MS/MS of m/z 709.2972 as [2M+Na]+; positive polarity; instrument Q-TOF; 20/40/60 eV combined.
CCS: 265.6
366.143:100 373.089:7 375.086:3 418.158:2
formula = C18H21N3O4
